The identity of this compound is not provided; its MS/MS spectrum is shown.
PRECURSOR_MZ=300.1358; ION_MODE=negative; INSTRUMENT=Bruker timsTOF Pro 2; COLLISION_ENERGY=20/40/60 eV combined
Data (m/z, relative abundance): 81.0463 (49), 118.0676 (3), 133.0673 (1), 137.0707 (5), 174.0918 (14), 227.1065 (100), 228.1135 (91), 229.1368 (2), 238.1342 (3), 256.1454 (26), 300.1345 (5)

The [M-H]- assignment implies a neutral mass of 300.1358 + 1.0073 = 301.1431 Da.
Candidate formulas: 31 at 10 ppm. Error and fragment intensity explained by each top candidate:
C16H19N3O3 +1.4 ppm, 99%
C14H24NO4P -4.0 ppm, 99%
C10H20N7O2P +4.9 ppm, 98%
Result: C16H19N3O3 (+1.4 ppm, RDBE 9). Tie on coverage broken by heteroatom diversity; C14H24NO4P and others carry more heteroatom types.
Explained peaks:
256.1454 C15H18N3O-, loss of carbon dioxide (CO2)
238.1342 C15H16N3-, loss of CH2O3
228.1135 C13H14N3O-, loss of C3H4O2
174.0918 C11H12NO-, loss of C5H6N2O2
137.0707 C7H9N2O-, loss of C9H9NO2
118.0676 C8H8N-, loss of C8H10N2O3
81.0463 C4H5N2-, loss of C12H13NO3
Possible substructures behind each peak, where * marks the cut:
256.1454 *c1cnn(C)c1C(=O)N(CC)Cc1ccc(C)cc1
228.1135 *c1cnn(C)c1C(=O)N(*)Cc1ccc(C)cc1
174.0918 *C(=O)N(CC)Cc1ccc(C)cc1
118.0676 *N(*)Cc1ccc(C)cc1
Correct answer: O=C(O)c1cnn(C)c1C(=O)N(CC)Cc1ccc(C)cc1 with formula C16H19N3O3
